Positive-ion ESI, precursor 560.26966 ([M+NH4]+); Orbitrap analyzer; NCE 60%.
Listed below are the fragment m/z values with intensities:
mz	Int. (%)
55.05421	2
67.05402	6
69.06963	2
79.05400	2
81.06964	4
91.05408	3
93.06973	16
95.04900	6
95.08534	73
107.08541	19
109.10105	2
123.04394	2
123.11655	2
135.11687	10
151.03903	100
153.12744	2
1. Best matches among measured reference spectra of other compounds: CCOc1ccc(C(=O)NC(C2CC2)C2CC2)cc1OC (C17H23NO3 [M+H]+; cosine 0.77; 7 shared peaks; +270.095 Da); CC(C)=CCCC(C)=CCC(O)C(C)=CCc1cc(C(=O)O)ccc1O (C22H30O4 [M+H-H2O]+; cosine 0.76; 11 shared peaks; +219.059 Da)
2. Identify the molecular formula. C26H38O12
3. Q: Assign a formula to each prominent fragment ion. 151.03903 C8H7O3+; 95.04900 C6H7O+; 67.05402 C5H7+
4. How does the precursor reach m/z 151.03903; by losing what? C18H35NO9
5. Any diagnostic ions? 69.06963 = prenyl cation
6. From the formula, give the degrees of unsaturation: 8
7. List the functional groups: lactone, alcohol, glycoside
8. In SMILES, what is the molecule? CC=C1C(OC2OC(CO)C(O)C(O)C2O)OC=C2C(=O)OC3CC(C(C)CO)C(COC(=O)CC21)C3C
9. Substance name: Jasminin
10. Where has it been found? Jasminum mesnyi, Jasminum sambac and others
